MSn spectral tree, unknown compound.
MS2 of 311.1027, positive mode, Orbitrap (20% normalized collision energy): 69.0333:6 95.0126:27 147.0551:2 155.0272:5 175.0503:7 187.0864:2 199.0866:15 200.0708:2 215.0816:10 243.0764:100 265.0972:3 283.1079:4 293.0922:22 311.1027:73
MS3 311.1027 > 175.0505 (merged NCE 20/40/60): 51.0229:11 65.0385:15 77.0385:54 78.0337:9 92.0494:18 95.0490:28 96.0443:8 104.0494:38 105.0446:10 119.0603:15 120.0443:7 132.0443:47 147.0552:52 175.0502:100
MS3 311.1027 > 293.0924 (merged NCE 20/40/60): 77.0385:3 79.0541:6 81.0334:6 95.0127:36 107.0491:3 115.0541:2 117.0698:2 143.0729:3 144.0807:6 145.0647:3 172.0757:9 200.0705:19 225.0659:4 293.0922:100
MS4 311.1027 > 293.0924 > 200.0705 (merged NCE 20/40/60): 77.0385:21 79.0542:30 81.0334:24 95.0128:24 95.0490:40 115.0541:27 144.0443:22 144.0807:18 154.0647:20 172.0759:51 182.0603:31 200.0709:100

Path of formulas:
C17H15N2O4+ -(C8H8O2)-> C9H7N2O2+
C17H15N2O4+ -(H2O)-> C17H13N2O3+ -(C5H3NO)-> C12H10NO2+
Question: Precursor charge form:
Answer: [M+H]+
Question: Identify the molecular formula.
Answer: C17H14N2O4
Question: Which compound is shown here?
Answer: N-[5-(2-furoylamino)-2-methylphenyl]-2-furamide
Question: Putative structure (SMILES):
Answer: C(=O)(Nc1cc(NC(=O)c2ccco2)ccc1C)c1ccco1
